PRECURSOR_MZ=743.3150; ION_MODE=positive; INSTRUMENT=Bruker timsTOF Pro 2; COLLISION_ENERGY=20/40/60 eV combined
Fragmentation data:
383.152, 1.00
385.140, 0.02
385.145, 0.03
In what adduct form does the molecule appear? [2M+Na]+. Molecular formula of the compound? C18H24N4O2S.
